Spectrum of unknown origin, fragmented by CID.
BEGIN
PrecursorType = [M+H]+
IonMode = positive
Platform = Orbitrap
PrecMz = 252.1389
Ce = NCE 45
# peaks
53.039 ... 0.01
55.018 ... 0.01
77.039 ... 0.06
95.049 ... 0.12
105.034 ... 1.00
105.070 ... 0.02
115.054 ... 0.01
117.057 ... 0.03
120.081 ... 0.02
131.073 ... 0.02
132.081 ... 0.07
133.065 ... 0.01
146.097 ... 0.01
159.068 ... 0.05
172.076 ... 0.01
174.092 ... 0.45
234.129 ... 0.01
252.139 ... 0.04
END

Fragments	174.092 C11H12NO+, 132.081 C9H10N+, 105.034 C7H5O+
Formula	C17H17NO
Rdbe	10
Groups	ketone, aniline nitrogen, benzene ring
Smiles	Cc1ccc(C)c(NC=CC(=O)c2ccccc2)c1
